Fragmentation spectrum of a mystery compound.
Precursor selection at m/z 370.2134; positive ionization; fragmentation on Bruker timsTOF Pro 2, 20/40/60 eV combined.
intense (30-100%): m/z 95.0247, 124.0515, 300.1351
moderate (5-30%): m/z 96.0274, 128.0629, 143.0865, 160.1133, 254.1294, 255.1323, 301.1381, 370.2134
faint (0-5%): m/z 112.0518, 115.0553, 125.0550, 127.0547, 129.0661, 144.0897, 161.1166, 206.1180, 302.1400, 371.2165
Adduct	[M+H]+
Formula	C21H27N3O3
Groups	carboxylic acid, amide, benzene ring, piperidine, pyrazole
Smiles	CCC(CC)n1nccc1C(=O)N1CCC(C(=O)O)(c2ccccc2)CC1
